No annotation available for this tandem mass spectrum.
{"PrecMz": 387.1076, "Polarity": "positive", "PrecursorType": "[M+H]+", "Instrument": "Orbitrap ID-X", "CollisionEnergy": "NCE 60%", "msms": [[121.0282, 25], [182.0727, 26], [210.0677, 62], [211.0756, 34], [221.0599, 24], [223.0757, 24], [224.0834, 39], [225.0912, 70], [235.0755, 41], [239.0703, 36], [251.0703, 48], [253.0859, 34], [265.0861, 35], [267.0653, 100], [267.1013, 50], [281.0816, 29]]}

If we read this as [M+H]+, the neutral should be 387.1076 - 1.0073 = 386.1003 Da.
Even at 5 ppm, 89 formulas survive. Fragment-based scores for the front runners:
C15H15N8O3P -0.4 ppm, 100%
C20H18O8 +0.4 ppm, 100%
C14H11FN10O3 +0.9 ppm, 100%
C13H18N6O6S -1.4 ppm, 100%
Fragment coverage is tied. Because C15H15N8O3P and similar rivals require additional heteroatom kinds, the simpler C20H18O8 is chosen (+0.4 ppm; RDBE 12).
Given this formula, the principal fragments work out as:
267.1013 C17H15O3+, loss of C3H4O5
267.0653 C16H11O4+, loss of C4H8O4
265.0861 C17H13O3+, loss of C3H6O5
251.0703 C16H11O3+, loss of C4H8O5
239.0703 C15H11O3+, loss of C5H8O5
235.0755 C16H11O2+, loss of C4H8O6
225.0912 C15H13O2+, loss of C5H6O6
224.0834 C15H12O2+, loss of C5H7O6
210.0677 C14H10O2+, loss of C6H9O6
What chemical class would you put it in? Benzene and substituted derivatives / Biphenyls and derivatives
Output: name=Terphenolide; formula=C20H18O8; smiles=COc1cc(-c2ccc(O)cc2)c(OC)c(O)c1C1=CC(=O)OC1CC(=O)O
